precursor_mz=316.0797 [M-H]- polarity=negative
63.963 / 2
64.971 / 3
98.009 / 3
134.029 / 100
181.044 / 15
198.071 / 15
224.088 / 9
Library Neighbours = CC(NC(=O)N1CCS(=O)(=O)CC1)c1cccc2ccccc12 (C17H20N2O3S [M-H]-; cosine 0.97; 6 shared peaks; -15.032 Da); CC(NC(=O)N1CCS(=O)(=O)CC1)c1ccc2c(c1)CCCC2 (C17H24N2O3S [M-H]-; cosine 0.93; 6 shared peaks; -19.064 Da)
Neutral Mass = 317.0868
Formula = C12H19N3O3S2
Groups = sulfone, urea, thiazole
Smiles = C1CS(=O)(=O)CCN1C(=O)NC(CC)c1nc(C)cs1
Name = N-[1-(4-methyl-1,3-thiazol-2-yl)propyl]-1,1-dioxo-1lambda6-thiomorpholine-4-carboxamide
Instrument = Bruker timsTOF Pro 2
Collision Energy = 20 eV
Ccs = 172.8
